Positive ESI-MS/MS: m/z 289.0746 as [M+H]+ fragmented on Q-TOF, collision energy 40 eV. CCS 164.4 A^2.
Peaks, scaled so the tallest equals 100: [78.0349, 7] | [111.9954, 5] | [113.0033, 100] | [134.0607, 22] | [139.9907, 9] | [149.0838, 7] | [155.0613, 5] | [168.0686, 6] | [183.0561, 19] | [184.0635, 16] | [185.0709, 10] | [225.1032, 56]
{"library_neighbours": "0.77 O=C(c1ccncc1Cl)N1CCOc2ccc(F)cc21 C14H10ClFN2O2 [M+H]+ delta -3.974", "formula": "C15H13ClN2O2", "fragments": "225.1032 C14H13N2O+; 185.0709 C11H9N2O+; 184.0635 C11H8N2O+; 183.0561 C11H7N2O+; 139.9907 C6H3ClNO+; 134.0607 C8H8NO+; 113.0033 C8HO+; 78.0349 C5H4N+", "groups": "amide; benzene ring; pyridine; aryl chloride", "smiles": "C1Oc2ccccc2N(C(=O)c2ccncc2Cl)C1C"}
